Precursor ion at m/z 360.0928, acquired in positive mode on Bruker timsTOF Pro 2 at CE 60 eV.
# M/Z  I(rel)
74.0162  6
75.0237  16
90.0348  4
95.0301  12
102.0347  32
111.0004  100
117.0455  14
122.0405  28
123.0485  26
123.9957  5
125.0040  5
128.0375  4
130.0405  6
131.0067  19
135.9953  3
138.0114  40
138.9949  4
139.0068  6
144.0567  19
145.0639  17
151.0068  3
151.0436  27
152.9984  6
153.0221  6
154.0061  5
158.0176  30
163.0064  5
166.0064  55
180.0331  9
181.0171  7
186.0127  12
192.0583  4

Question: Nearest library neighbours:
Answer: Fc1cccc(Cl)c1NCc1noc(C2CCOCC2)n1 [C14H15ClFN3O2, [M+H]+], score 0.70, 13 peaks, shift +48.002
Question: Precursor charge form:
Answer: [M+H]+
Question: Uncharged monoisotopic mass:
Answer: 359.0848
Question: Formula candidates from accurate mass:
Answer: C15H16ClF2N3O3 (+1.9 ppm), C16H11F2N5O3 (+7.0 ppm), C21H14ClN3O (+8.3 ppm), C13H15ClF5N3O (+8.8 ppm); 107 CHNOPSFCl formulas within 10 ppm
Question: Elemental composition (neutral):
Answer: C15H16ClF2N3O3
Question: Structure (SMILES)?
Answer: FC(F)Oc1cc(Cl)ccc1NCc1noc(C2CCOCC2)n1
